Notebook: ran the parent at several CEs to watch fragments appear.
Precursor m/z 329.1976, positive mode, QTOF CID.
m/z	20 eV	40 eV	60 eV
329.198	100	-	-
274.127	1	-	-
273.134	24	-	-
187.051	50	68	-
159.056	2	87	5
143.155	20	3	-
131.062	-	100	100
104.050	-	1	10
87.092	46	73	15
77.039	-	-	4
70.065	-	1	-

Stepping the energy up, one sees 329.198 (C18H25N4O2+) lose its lead to 131.062 (C8H7N2+).
Q: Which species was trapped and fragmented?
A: [M+H]+
Q: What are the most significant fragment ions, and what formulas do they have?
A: 273.134 C14H17N4O2+; 187.051 C10H7N2O2+; 159.056 C9H7N2O+; 143.155 C8H19N2+; 131.062 C8H7N2+; 87.092 C4H11N2+
Q: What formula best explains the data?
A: C18H24N4O2
Q: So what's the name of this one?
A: 1-[2-(4-tert-butylpiperazin-1-yl)-2-oxoethyl]-1,2-dihydroquinoxalin-2-one
Q: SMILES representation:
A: CC(C)(C)N1CCN(C(=O)Cn2c(=O)cnc3ccccc32)CC1
